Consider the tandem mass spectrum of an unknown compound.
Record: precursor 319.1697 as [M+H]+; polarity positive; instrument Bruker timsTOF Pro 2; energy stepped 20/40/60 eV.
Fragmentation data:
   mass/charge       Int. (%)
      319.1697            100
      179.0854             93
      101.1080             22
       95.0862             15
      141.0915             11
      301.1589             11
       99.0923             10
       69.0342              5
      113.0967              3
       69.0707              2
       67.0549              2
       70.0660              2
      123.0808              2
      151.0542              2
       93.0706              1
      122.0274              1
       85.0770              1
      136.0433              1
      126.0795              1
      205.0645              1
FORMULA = C14H26N2O4S
SMILES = CC(C)C1OCCC1C(=O)N1CCCN(S(C)(=O)=O)CC1
